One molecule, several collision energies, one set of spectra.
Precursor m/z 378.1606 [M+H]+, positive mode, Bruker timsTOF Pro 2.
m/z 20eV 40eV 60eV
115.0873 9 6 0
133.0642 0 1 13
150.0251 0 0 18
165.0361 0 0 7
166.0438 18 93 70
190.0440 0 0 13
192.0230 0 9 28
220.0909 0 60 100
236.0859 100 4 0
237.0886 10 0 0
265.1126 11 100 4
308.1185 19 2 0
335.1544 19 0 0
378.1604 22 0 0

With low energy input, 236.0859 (C11H14N3OS+) is the prominent product ion; with high energy input, 220.0909 (C11H14N3S+) is.
Candidate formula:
C17H23N5O3S
Propose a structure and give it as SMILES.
CCCC(=O)Nc1nc2ccc(NC(=O)C(CCC)NC(N)=O)cc2s1
Annotated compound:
(2R)-N-(2-butanamido-1,3-benzothiazol-6-yl)-2-(carbamoylamino)pentanamide
